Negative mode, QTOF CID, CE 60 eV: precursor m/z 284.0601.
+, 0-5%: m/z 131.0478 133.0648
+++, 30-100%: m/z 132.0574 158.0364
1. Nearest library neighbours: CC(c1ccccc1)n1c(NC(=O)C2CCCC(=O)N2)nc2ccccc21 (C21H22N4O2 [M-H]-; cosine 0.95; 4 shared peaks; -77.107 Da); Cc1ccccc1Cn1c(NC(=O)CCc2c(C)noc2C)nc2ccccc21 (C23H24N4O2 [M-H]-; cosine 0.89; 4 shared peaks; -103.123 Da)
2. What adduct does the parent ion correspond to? [M-H]-
3. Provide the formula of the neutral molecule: C15H12ClN3O
4. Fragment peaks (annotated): 158.0364 C8H4N3O-; 132.0574 C7H6N3-
5. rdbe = 11
6. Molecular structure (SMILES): O=C(Cc1ccc(Cl)cc1)Nc1nc2ccccc2[nH]1
